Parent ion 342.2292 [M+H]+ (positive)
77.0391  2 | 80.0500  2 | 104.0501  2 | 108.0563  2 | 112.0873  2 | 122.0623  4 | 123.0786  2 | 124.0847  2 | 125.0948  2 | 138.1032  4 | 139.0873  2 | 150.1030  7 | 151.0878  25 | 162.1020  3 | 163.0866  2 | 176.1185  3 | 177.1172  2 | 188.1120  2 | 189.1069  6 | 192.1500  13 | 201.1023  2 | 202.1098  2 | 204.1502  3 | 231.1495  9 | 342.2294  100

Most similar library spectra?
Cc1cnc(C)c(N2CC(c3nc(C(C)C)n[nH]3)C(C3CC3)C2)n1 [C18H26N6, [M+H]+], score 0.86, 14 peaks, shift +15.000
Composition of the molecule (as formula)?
C19H27N5O
Deduce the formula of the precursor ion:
C19H28N5O+
Give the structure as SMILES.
Cc1cc(CO)cc(N2CC(c3nc(C(C)C)n[nH]3)C(C3CC3)C2)n1
MS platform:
Bruker timsTOF Pro 2
CE:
stepped 20/40/60 eV
CCS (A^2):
192.3
